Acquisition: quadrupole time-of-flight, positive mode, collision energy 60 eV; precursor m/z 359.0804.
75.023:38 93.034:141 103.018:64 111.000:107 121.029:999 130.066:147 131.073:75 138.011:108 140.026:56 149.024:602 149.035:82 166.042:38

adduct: [M+H]+
neutral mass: 358.0720
formula: C18H15ClN2O4
precursor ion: C18H16ClN2O4+
smiles: O=C(O)c1cccc(C(=O)NC2CCN(c3cccc(Cl)c3)C2=O)c1
